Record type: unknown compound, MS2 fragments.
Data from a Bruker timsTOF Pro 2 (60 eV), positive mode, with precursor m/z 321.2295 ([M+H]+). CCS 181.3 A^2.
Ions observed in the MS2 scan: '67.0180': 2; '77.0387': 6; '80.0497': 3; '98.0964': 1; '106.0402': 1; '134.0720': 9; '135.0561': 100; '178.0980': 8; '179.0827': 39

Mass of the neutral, [M+H]+ basis: 321.2295 - 1.0073 = 320.2222 Da
Neutral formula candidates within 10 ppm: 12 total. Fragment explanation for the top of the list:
C14H29FN4O3 -0.5 ppm, 87%
C10H28N10S +1.0 ppm, 90%
C15H33N2O3P -2.0 ppm, 34%
C17H28N4O2 +3.1 ppm, 100%
C12H29ClN8 +5.8 ppm, 87%
Record: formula C17H28N4O2; mass accuracy +3.1 ppm; RDBE 6; chosen by fragment support.
Working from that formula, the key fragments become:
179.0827 C9H11N2O2+, loss of C8H18N2
178.0980 C9H12N3O+, loss of C8H17NO
135.0561 C7H7N2O+, loss of C10H22N2O
134.0720 C7H8N3+, loss of C10H21NO2
80.0497 C5H6N+, loss of C12H23N3O2
Substructure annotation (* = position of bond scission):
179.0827 *C(=O)c1n[nH]c2c1CC(C)OC2C
Structure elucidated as CC1Cc2c(C(=O)N3CCCN(C(C)C)CC3)n[nH]c2C(C)O1; its formula is C17H28N4O2.
